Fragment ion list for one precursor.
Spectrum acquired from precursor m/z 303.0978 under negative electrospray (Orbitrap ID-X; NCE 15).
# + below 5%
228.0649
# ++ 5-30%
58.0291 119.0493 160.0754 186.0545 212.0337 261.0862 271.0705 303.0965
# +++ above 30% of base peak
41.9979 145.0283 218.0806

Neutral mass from [M-H]-: 303.0978 + 1.0073 = 304.1051 Da.
There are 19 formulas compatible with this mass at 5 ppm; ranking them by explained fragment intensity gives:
C15H16N2O5 -2.8 ppm, 100%
C13H18F2N2O2S -2.1 ppm, 91%
C9H17N6O4P +0.6 ppm, 87%
C7H18ClFN6O4 -3.7 ppm, 75%
C10H17ClN6O3 0.0 ppm, 67%
Discriminating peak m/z 186.0545: C15H16N2O5 explains as C11H8NO2-; C13H18F2N2O2S has no candidate.
The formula C15H16N2O5 best accounts for the observed fragments, at -2.8 ppm and RDBE 9.
Interpreting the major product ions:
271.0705 C14H11N2O4-, loss of methanol (CH4O)
261.0862 C13H13N2O4-, loss of ketene (C2H2O)
218.0806 C12H12NO3-, loss of C3H3NO2
212.0337 C12H6NO3-, loss of C3H9NO2
186.0545 C11H8NO2-, loss of C4H7NO3
160.0754 C10H10NO-, loss of C5H5NO4
145.0283 C9H5O2-, loss of C6H10N2O3
58.0291 C2H4NO-, loss of C13H11NO4
41.9979 CNO-, loss of C14H15NO4; cyanate
Fragmentation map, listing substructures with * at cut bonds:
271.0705 *C(=O)C1C2c3ccccc3OC1(C)NC(=O)N2C(C)=O
261.0862 *N1C(=O)NC2(C)Oc3ccccc3C1C2C(=O)OC
218.0806 *NC1(C)Oc2ccccc2C(*)C1C(=O)OC
58.0291 *N(*)C(C)=O
Compound: (Chimeric precursor selection). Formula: C15H16N2O5. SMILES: COC(=O)C1C2c3ccccc3OC1(C)NC(=O)N2C(C)=O.
